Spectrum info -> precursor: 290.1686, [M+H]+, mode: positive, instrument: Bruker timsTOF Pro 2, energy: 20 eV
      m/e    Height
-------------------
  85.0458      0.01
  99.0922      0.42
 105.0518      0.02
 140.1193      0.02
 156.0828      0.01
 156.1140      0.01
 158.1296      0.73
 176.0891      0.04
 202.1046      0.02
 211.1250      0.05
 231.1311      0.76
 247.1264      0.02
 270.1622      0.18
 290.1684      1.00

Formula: C13H21F2N3O2
Fragments: 231.1311 C11H17F2N2O+; 158.1296 C7H16N3O+; 99.0922 C5H11N2+
Smiles: CNC(=O)CN1CCN(C(=O)C2CCC(F)(F)C2)CC1
